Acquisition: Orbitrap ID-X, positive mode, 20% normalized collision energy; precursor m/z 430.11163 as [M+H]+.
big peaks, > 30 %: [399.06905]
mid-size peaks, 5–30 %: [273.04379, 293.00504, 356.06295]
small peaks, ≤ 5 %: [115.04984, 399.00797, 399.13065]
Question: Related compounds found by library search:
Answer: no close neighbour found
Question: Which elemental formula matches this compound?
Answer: C18H19N7O2S2
Question: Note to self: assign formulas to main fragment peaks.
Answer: 399.06905 C17H15N6O2S2+, 356.06295 C16H14N5OS2+, 273.04379 C12H9N4O2S+
Question: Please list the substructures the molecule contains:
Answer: amide, imide, urea, thioether, benzene ring
Question: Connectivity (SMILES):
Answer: c1ccccc1-n1c(CSc2ccc(C)nn2)nnc1SCC(=O)NC(=O)NC
